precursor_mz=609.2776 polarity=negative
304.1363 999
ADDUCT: [2M-H]-
FORMULA: C17H20FNO3
PRECURSOR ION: C34H39F2N2O6-
INSTRUMENT: Bruker timsTOF Pro 2
COLLISION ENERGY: 20 eV
CCS: 244.2
